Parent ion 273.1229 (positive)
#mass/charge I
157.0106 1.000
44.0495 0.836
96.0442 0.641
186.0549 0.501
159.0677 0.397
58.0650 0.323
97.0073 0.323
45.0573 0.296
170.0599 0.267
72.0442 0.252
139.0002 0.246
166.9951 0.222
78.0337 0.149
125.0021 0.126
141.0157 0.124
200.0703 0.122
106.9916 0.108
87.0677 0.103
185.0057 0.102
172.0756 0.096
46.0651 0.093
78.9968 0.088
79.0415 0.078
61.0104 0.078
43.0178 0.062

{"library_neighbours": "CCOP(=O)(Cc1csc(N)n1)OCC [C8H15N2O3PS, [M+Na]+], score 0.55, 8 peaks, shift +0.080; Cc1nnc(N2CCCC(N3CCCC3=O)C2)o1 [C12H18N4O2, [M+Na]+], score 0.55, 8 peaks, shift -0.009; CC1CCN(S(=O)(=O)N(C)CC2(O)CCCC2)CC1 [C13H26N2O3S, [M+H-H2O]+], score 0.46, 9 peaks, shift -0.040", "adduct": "[M+H]+", "candidate_formulas": "C15H16N2O3 (-1.7 ppm), C7H18ClFN6O2 (-2.8 ppm), C8H16N8OS (-4.2 ppm); 13 CHNOPSFCl formulas within 5 ppm", "formula": "C15H16N2O3", "precursor_ion": "C15H17N2O3+", "smiles": "CN(C)C(=O)COc1ccc(Oc2ccccn2)cc1", "instrument": "Orbitrap ID-X", "collision_energy": "60% (normalized)"}
